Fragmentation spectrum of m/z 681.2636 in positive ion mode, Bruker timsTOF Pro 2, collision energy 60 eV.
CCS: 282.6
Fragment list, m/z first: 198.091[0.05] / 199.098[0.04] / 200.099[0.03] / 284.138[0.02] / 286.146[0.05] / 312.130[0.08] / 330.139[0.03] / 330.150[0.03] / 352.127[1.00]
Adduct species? [2M+Na]+
MONOISOTOPIC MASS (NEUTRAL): 329.1376
Assigned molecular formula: C17H19N3O4
Write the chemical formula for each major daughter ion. 352.127 C17H19N3NaO4+
Substructure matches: amide; lactam; alcohol; pyridine; furan
Substance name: 5-(hydroxymethyl)-3-methyl-N-[2-oxo-1-(pyridin-3-yl)piperidin-3-yl]furan-2-carboxamide
Structure, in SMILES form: Cc1cc(CO)oc1C(=O)NC1CCCN(c2cccnc2)C1=O
